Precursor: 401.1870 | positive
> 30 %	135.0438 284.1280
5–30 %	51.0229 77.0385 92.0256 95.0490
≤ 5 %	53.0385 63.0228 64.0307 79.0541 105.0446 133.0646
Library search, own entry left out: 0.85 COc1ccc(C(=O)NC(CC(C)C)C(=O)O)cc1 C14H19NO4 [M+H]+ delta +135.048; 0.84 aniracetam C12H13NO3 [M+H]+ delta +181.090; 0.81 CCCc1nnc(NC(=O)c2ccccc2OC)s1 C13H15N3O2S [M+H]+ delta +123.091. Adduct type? [M+H]+. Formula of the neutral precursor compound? C25H24N2O3. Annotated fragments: 284.1280 C17H18NO3+; 135.0438 C8H7O2+; 77.0385 C6H5+. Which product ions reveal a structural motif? 135.0438 = methylenedioxybenzyl or methoxybenzoyl, 77.0385 = phenyl. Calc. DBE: 15. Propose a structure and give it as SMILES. c1cccc(C(=O)NCC(c2ccc(OC)cc2)c2c[nH]c3ccccc23)c1OC. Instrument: Orbitrap ID-X, MSn scans merged into one pseudo-MS2. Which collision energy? merged NCE 15/20/40/60.
